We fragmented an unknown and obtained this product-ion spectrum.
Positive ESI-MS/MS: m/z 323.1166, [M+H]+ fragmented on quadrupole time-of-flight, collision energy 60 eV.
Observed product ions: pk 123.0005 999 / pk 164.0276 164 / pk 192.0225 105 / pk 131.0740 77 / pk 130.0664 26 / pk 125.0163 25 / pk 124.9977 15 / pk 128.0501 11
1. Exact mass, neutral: 322.1084
2. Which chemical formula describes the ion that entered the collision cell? C16H20ClN2O3+
3. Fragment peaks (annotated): 192.0225 C10H7ClNO+; 164.0276 C9H7ClN+; 131.0740 C9H9N+
4. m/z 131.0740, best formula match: C9H9N+
5. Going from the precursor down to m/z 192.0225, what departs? C6H13NO2
6. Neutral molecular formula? C16H19ClN2O3
7. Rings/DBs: 8
8. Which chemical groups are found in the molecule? carboxylic acid; amide; benzene ring; indole; aryl chloride
9. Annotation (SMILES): CCC(C)(CC(=O)O)NC(=O)c1c(Cl)c2ccccc2n1C
